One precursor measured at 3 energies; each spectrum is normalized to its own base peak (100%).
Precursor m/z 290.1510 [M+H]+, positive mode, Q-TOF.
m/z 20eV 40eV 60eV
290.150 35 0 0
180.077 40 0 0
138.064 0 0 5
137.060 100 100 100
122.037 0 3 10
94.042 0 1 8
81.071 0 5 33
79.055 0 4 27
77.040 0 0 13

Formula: C15H19N3O3
Smiles: CCc1oc(C(=O)N2CCC(c3nc(C)no3)C2)cc1C
